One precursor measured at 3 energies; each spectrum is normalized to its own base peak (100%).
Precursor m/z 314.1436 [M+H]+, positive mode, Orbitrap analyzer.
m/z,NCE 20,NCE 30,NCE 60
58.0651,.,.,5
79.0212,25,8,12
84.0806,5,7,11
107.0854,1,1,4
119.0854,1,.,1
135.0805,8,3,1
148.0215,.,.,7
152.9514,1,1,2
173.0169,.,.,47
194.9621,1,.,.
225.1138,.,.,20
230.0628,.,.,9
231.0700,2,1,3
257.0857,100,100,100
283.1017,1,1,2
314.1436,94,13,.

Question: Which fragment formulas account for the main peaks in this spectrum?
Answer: 257.0857 C13H13N4S+, 225.1138 C13H13N4+, 173.0169 C9H5N2S+, 84.0806 C5H10N+
Question: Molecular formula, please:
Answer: C16H19N5S
Question: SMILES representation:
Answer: Cc1nc(N2CCN(C)CC2)nc2c1Nc1ccccc1S2
